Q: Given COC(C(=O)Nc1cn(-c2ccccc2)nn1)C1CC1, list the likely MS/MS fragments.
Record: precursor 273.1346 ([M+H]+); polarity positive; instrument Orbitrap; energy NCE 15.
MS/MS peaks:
273.1351 26 C14H17N4O2+
241.1088 100 C13H13N4O+
213.1132 8 C12H13N4+
187.0618 21 C9H7N4O+
185.1076 4
184.0635 5
170.0968 2
159.0556 4
104.0496 11
85.0649 4 C5H9O+
